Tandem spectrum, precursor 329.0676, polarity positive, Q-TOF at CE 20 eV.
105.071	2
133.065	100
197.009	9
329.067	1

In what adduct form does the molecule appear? [M+H]+. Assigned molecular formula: C15H12ClF3N2O. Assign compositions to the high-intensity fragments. 197.009 C6H5ClF3N2+; 133.065 C9H9O+. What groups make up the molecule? alcohol; benzene ring; pyridine; trifluoromethyl; aryl chloride. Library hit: (1R,2S)-1-{[3-chloro-5-(trifluoromethyl)pyridin-2-yl]amino}-2,3-dihydro-1H-inden-2-ol. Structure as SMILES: OC1Cc2ccccc2C1Nc1ncc(C(F)(F)F)cc1Cl.
